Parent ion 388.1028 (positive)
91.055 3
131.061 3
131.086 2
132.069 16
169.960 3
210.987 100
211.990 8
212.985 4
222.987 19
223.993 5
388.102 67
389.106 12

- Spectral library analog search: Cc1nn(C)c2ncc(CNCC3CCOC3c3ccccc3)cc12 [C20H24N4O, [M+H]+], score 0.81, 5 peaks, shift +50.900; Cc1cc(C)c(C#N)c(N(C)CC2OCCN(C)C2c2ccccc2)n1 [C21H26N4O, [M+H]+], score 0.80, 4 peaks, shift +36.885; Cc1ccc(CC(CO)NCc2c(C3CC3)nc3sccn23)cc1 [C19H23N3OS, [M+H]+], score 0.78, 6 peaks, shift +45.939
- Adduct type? [M+H]+
- Assigned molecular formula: C19H22BrN3O
- Which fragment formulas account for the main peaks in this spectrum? 222.987 C9H8BrN2+; 210.987 C8H8BrN2+; 132.069 C8H8N2+; 91.055 C7H7+
- Please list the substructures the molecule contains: alcohol, secondary amine, benzene ring, pyridine, imidazole, aryl bromide
- Best-matching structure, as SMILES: Cc1cc(Br)cn2c(CNCC(C)(CO)c3ccccc3)cnc12
- Which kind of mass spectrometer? Bruker timsTOF Pro 2
- Which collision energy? stepped 20/40/60 eV
- CCS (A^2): 179.9
